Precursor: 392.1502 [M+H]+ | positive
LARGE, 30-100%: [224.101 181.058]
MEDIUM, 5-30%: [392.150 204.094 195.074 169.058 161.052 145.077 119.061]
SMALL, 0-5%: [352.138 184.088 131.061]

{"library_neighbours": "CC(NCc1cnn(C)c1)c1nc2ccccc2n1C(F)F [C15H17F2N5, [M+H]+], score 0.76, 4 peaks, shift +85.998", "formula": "C19H17F4N5", "fragments": "224.101 C11H12F2N3+, 204.094 C11H11FN3+, 195.074 C10H9F2N2+, 181.058 C9H7F2N2+, 169.058 C8H7F2N2+, 161.052 C9H6FN2+, 145.077 C9H9N2+, 119.061 C7H7N2+", "smiles": "CC(NCc1nc2ccccc2n1C(F)F)c1nc2ccccc2n1C(F)F", "instrument": "Bruker timsTOF Pro 2", "collision_energy": "20/40/60 eV combined", "ccs": "182.6"}
